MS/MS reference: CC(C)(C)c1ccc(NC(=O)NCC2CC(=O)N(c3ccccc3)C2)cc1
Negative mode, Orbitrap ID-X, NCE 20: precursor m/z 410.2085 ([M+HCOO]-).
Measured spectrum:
pk 189.103 999 "C11H13N2O-", pk 364.203 369 "C22H26N3O2-", pk 44.998 354, pk 215.083 105 "C12H11N2O2-", pk 148.113 104 "C10H14N-", pk 41.998 28 "CNO-"
